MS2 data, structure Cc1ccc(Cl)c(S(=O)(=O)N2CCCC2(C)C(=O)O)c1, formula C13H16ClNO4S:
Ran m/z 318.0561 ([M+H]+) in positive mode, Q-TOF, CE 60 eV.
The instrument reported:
134.9567 2
125.0160 100
109.0283 9
99.0028 8
90.0466 11
89.0389 15
Collision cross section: 172.8
